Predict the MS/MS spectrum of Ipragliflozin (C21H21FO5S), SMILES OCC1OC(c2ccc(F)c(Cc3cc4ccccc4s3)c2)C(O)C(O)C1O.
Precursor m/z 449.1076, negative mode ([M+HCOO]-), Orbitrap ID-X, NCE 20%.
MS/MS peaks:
44.998 (100), 325.069 (12), 403.101 (11, C21H20FO5S-)
